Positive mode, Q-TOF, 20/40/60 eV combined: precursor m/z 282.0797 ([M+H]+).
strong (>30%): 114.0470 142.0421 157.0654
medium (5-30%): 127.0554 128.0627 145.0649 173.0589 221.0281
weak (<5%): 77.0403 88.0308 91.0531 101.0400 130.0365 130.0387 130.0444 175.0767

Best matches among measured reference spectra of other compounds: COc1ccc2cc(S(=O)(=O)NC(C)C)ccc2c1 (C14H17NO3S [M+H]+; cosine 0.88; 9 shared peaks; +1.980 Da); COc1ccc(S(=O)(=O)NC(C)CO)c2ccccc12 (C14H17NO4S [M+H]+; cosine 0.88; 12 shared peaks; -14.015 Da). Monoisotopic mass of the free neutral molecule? 281.0722. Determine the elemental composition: C13H15NO4S. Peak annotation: 157.0654 C11H9O+; 142.0421 C10H6O+; 128.0627 C10H8+; 127.0554 C10H7+; 114.0470 C9H6+. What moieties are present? alcohol; methoxy; sulfonamide; benzene ring. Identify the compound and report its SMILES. COc1ccc2cc(S(=O)(=O)NCCO)ccc2c1.
